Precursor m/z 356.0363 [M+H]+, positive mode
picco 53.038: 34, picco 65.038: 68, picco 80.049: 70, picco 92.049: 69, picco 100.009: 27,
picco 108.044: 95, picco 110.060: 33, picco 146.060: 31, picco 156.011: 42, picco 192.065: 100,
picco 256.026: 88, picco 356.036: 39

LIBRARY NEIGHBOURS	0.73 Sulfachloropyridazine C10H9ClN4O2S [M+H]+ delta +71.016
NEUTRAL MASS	355.0297
FORMULA	C13H13N3O5S2
FRAGMENTS	256.026 C10H10NO5S+, 192.065 C10H10NO3+, 156.011 C6H6NO2S+, 146.060 C9H8NO+, 92.049 C6H6N+
CLASS	Benzenoids > Benzene and substituted derivatives > Benzenesulfonamides
NAME	succinylsulfathiazole
SMILES	O=C(O)CCC(=O)Nc1ccc(S(=O)(=O)Nc2nccs2)cc1
INSTRUMENT	Orbitrap ID-X, MSn scans merged into one pseudo-MS2
COLLISION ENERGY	stepped or merged NCE 20/30/40/60
